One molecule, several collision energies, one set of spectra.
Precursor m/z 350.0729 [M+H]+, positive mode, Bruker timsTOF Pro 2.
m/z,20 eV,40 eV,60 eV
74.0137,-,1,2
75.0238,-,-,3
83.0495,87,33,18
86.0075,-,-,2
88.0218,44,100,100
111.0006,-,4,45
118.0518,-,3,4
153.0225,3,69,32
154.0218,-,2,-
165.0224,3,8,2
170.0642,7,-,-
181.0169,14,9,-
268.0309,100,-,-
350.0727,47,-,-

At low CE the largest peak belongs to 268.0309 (C11H11ClN3OS+); by high CE, 88.0218 (C3H6NS+) is largest.
fragments	268.0309 C11H11ClN3OS+, 181.0169 C8H6ClN2O+, 153.0225 C7H6ClN2+, 111.0006 C4H3N2S+, 88.0218 C3H6NS+, 83.0495 C5H7O+
formula	C16H16ClN3O2S
smiles	O=C(C1CCC1)N1CSCC1c1nc(-c2cccc(Cl)c2)no1
name	3-(3-chlorophenyl)-5-(3-cyclobutanecarbonyl-1,3-thiazolidin-4-yl)-1,2,4-oxadiazole
